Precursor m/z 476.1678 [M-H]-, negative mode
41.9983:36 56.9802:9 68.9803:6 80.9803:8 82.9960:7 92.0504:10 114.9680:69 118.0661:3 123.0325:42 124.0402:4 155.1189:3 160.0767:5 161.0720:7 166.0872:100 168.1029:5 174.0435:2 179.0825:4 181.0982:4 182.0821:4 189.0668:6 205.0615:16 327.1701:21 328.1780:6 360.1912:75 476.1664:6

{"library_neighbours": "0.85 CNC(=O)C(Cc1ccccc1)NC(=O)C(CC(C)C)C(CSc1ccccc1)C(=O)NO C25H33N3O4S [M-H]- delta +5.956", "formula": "C23H31N3O4S2", "fragments": "360.1912 C19H26N3O4-; 327.1701 C19H23N2O3-; 166.0872 C9H12NO2-; 161.0720 C9H9N2O-; 114.9680 C4H3S2-; 92.0504 C6H6N-; 80.9803 C4HS-; 41.9983 CNO-", "class": "Carboxylic acids and derivatives / Amino acids, peptides, and analogues", "smiles": "CNC(=O)C(Cc1ccccc1)NC(=O)C(CC(C)C)C(CSc1cccs1)C(=O)NO", "name": "batimastat", "instrument": "Orbitrap ID-X, MSn scans merged into one pseudo-MS2", "collision_energy": "stepped or merged NCE 20/30/40/60"}
